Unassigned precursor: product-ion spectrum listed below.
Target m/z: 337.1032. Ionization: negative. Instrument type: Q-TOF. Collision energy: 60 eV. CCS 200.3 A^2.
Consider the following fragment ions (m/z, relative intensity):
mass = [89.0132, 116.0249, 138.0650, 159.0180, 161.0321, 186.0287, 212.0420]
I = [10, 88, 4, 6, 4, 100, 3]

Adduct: [M-H]-
Formula: C14H13F3N6O
Smiles: C1CC(c2nc(=O)[nH][nH]2)CCN1c1nc(C(F)(F)F)ccc1C#N
Name: 2-[4-(5-oxo-2,5-dihydro-1H-1,2,4-triazol-3-yl)piperidin-1-yl]-6-(trifluoromethyl)pyridine-3-carbonitrile
